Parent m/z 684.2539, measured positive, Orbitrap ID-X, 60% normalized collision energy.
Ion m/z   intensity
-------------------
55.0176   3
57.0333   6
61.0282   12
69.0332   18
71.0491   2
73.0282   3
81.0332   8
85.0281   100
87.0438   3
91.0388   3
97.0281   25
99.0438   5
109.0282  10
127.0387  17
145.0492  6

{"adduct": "[M+NH4]+", "formula": "C24H42O21", "fragments": "97.0281 C5H5O2+, 85.0281 C4H5O2+, 69.0332 C4H5O+", "class": "Organooxygen compounds / Carbohydrates and carbohydrate conjugates", "smiles": "OCC1OC(OCC2OC(OCC3OC(OCC4OC(O)C(O)C(O)C4O)C(O)C(O)C3O)C(O)C(O)C2O)C(O)C(O)C1O", "name": "Isomaltotetraose", "reported_from": "Lentinula edodes"}
